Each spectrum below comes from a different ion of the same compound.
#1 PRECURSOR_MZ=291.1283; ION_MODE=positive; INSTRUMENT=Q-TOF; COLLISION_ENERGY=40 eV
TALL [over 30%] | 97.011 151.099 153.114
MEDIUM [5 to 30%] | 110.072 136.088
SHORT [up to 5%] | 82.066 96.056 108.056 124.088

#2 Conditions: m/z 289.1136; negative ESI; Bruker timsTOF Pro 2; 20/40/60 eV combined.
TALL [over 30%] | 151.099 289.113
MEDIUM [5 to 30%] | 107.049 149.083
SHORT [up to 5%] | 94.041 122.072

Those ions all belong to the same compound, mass 290.1210 from 291.1283 as [M+H]+; 290.1209 from 289.1136 as [M-H]-.
FORMULA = C14H18N4OS
FRAGMENTS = from the [M-H]- precursor, 151.099 C7H11N4-; 149.083 C7H9N4-; 107.049 C7H7O-; 94.041 C4H4N3-
SMILES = C1CN(C(=O)CCc2cccs2)CCC1c1nnc[nH]1
NAME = 3-(thiophen-2-yl)-1-[4-(4H-1,2,4-triazol-3-yl)piperidin-1-yl]propan-1-one
